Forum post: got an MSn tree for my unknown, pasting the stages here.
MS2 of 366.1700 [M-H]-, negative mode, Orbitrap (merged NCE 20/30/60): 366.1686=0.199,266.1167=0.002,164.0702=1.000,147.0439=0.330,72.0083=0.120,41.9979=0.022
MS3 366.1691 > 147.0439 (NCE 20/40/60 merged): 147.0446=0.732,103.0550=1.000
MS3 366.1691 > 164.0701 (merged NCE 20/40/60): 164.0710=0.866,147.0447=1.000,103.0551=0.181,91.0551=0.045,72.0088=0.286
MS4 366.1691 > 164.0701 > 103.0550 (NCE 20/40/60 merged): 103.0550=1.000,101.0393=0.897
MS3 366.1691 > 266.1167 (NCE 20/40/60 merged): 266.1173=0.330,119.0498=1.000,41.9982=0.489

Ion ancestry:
C22H24NO4- -(C5H8O2)-> C17H16NO2-
Question: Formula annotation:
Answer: C22H25NO4
Question: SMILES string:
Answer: CC1(C)CCc2cc(CC(=O)NC(Cc3ccccc3)C(=O)O)ccc2O1
